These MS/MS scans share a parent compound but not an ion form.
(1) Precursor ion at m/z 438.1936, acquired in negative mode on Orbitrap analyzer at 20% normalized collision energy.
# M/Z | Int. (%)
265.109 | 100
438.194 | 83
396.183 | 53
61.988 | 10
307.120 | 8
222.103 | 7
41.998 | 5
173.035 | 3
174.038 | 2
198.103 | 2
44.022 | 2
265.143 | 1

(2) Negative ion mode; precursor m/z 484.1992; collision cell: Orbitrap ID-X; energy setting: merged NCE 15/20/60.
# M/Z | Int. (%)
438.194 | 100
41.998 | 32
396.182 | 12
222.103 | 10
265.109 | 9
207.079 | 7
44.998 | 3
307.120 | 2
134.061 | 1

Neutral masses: 439.2009 from 438.1936 as [M-H]-; 439.2010 from 484.1992 as [M+HCOO]-.
FORMULA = C26H25N5O2
FRAGMENTS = from the [M+HCOO]- precursor, 438.194 C26H24N5O2-, 396.182 C24H22N5O-, 265.109 C15H13N4O-, 222.103 C14H12N3-, 41.998 CNO-
SMILES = C(C)(=O)N1CCC(NC(=O)c2cc(-c3ccccc3)nc3c2c(C)nn3C)c2ccccc21
